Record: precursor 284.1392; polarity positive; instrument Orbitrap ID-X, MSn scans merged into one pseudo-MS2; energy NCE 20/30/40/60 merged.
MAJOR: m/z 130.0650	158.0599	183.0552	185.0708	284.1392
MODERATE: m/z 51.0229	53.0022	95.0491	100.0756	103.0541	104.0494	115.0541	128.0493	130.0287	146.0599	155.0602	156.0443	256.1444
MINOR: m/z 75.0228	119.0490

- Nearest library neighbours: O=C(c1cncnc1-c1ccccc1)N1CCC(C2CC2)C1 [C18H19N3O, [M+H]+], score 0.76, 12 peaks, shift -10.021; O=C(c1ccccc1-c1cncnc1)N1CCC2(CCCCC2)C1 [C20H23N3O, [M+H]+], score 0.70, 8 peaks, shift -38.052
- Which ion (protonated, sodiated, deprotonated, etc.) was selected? [M+H]+
- Exact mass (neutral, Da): 283.1321
- Formula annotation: C16H17N3O2
- Assigned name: 2-methyl-4-(4-phenylpyrimidine-5-carbonyl)morpholine
- Top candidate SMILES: CC1CN(C(=O)c2cncnc2-c2ccccc2)CCO1
